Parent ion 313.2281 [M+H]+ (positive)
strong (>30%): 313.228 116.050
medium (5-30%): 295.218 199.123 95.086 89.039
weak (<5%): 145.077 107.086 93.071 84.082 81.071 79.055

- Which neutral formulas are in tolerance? C17H29FN2O2 (-1.5 ppm), C20H28N2O (+2.1 ppm), C14H30F2N2O3 (-5.2 ppm); 12 CHNOPSFCl formulas within 10 ppm
- Give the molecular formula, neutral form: C20H28N2O
- Key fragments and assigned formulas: 295.218 C20H27N2+; 199.123 C13H15N2+; 116.050 C8H6N+; 95.086 C7H11+; 89.039 C7H5+
- Informative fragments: 84.082 = tetrahydropyridinium (piperidine type)
- Assigned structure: CC1CCC(O)C(C2CCCCN2Cc2ccc(C#N)cc2)C1
- Which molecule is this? 4-{[2-(2-hydroxy-5-methylcyclohexyl)piperidin-1-yl]methyl}benzonitrile
- Which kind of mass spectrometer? Bruker timsTOF Pro 2
- Energy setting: 20/40/60 eV combined
- Collision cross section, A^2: 179.2
